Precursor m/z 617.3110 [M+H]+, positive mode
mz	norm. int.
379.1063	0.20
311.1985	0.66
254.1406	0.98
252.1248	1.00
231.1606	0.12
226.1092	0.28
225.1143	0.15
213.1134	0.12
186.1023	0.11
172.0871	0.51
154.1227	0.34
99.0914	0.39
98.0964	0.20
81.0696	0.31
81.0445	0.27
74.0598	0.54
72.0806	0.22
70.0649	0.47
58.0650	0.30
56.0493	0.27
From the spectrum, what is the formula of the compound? C33H41ClN8O2. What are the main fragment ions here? 311.1985 C17H23N6+; 254.1406 C14H16N5+; 252.1248 C14H14N5+. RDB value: 17. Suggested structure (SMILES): CCC(=O)NC1CCC(N2C(=O)N(c3ccccc3Cl)Cc3cnc(Nc4ccc(N5CCN(C)CC5)c(C)c4)nc32)CC1. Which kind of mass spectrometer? Orbitrap ID-X. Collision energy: 60% (normalized).
